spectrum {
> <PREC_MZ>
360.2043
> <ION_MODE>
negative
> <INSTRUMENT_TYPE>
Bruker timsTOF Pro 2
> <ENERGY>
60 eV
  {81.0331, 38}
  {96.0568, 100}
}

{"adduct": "[M+HCOO]-", "neutral_mass": "315.2059", "formula": "C17H25N5O", "fragments": "96.0568 C4H6N3-", "smiles": "c1(CC)nncn1CCNC(=O)NC(C)(C)c1cccc(C)c1"}
